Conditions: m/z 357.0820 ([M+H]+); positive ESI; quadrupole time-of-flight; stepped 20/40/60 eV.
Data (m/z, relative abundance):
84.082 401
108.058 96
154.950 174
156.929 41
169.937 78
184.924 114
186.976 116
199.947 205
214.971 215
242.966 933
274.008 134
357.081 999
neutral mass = 356.0736
fragments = 242.966 C9H8BrO3+; 214.971 C8H8BrO2+; 199.947 C7H5BrO2+; 154.950 C6H4Br+; 84.082 C5H10N+
diagnostic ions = 84.082 = tetrahydropyridinium (piperidine type)
formula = C15H21BrN2O3
rdbe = 6
smiles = COc1cc(C(=O)N(C)C2CCNCC2)cc(OC)c1Br
